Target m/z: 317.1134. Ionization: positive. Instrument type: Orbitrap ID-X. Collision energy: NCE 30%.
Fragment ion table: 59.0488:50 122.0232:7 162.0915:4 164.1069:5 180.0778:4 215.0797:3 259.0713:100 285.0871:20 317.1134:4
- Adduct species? [M+H]+
- Formula: C16H16N2O5
- SMILES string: COCCOc1cc(C(=O)Nc2ccc3c(c2)OCO3)ccn1
